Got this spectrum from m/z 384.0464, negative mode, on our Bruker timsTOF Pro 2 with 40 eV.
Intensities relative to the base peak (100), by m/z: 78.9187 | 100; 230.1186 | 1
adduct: [M-H]-
neutral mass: 385.0525
formula: C16H20BrNO5
smiles: C1(C)CC(C)OC1C(=O)NC(C(=O)O)c1ccc(OC)c(Br)c1
